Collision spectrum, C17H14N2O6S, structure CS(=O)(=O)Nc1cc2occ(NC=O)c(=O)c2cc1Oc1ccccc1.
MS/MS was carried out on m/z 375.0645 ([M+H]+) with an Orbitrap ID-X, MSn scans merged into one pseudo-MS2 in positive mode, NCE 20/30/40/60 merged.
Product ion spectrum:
strong (>30%): 267.0759 [C15H11N2O3+] 347.0689 [C16H15N2O5S+] 268.0837 [C15H12N2O3+]
medium (5-30%): 210.0547 183.0677 184.0755 182.0598 166.0649 154.0649 277.0604 [C16H9N2O3+] 156.0805 194.0598 211.0864 167.0728
weak (<5%): 375.0638 [C17H15N2O6S+] 251.0811 [C15H11N2O2+]
